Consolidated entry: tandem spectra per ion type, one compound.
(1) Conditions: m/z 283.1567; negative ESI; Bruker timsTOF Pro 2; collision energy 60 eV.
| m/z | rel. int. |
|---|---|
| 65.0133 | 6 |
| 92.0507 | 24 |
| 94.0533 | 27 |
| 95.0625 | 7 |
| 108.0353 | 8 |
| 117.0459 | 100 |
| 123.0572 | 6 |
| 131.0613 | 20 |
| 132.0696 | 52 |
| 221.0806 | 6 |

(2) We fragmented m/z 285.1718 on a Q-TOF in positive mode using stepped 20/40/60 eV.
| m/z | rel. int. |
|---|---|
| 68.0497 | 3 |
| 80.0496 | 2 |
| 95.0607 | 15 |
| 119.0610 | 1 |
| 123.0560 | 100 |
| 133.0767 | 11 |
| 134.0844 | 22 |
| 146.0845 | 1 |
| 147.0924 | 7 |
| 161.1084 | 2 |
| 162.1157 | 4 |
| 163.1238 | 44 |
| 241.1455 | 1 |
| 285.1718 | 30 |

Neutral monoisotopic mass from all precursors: 284.1640 from 283.1567 as [M-H]-; 284.1645 from 285.1718 as [M+H]+.
1. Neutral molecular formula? C16H20N4O
2. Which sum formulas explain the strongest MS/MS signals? from the [M-H]- precursor, 132.0696 C8H8N2-; 131.0613 C8H7N2-; 95.0625 C5H7N2-; 94.0533 C5H6N2-; 92.0507 C6H6N-
3. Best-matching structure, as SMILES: CCN1CCN(C(=O)c2c[nH]c(CC)n2)c2ccccc21
